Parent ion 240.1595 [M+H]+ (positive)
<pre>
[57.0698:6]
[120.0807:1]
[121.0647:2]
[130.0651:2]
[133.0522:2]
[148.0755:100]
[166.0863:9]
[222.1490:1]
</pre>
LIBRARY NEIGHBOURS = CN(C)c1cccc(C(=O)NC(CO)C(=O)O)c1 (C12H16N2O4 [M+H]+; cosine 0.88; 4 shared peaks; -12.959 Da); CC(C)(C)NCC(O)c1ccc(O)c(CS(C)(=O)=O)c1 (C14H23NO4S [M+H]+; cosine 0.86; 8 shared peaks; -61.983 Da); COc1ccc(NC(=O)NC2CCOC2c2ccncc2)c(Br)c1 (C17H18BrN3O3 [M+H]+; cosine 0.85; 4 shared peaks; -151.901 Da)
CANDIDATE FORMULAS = C13H21NO3 (+0.3 ppm), C11H23F2NS (+1.2 ppm), C6H21N7OS (-2.5 ppm), C7H22N5O2P (+4.6 ppm); 6 CHNOPSFCl formulas within 5 ppm
FORMULA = C13H21NO3
CLASS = Benzyl alcohols
NAME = Salbutamol
SMILES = CC(C)(C)NCC(O)c1ccc(O)c(CO)c1
INSTRUMENT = Orbitrap ID-X
COLLISION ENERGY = 30% (normalized)
